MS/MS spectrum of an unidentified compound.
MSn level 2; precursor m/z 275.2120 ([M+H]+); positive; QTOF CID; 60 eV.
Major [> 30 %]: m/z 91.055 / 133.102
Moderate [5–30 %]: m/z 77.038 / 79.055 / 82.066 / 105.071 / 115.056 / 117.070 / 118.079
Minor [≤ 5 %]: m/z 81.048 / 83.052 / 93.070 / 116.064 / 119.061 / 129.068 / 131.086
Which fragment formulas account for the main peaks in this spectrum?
133.102 C10H13+, 118.079 C9H10+, 117.070 C9H9+, 115.056 C9H7+, 105.071 C8H9+, 91.055 C7H7+, 82.066 C5H8N+, 79.055 C6H7+
Neutral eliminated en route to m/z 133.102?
C7H14N2O
Notable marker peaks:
91.055 = benzyl/tropylium, 77.038 = phenyl
Molecular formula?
C17H26N2O
Propose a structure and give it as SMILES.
N(Cc1c(C)cc(C)cc1C)C(=O)CC1CCNCC1
What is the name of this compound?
2-(piperidin-4-yl)-N-[(2,4,6-trimethylphenyl)methyl]acetamide
